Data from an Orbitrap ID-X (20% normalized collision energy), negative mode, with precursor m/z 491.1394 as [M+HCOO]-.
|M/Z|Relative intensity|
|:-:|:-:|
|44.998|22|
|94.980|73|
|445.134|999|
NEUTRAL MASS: 446.1413
FORMULA: C24H22N4O3S
NEUTRAL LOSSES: CH2O2 (formic acid from the adduct) to 445.134
SMILES: CCN1C(=O)c2cccnc2Sc2cc(CNC(=O)c3ccc(NC(C)=O)cc3)ccc21
NAME: 4-ACETAMIDO-N-[(6-ETHYL-5-OXO-5,6-DIHYDROPYRIDO[2,3-B][1,5]BENZOTHIAZEPIN-9-YL)METHYL]BENZAMIDE
